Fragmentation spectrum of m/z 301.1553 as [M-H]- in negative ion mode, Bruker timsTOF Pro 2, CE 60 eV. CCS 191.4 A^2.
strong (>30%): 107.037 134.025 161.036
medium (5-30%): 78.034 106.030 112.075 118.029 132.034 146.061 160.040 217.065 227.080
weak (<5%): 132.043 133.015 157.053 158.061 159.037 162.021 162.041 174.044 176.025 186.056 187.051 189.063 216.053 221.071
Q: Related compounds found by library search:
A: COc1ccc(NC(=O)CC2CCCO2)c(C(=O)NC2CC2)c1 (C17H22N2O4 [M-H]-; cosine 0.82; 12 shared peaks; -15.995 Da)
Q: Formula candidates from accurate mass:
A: C17H22N2O3 (-1.5 ppm), C9H24ClFN6O2 (-2.5 ppm), C12H22F4N2O2 (+2.8 ppm), C10H22N8OS (-3.8 ppm); 22 CHNOPSFCl formulas within 10 ppm
Q: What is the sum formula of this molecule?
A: C17H22N2O3
Q: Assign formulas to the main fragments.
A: 227.080 C13H11N2O2-; 216.053 C11H8N2O3-; 161.036 C8H5N2O2-; 160.040 C9H6NO2-; 146.061 C9H8NO-; 118.029 C7H4NO-; 112.075 C6H10NO-; 78.034 C5H4N-
Q: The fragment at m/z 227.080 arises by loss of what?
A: C4H10O
Q: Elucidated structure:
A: N(C(=O)C1CCCC1)c1ccc(OC)cc1C(=O)NC1CC1
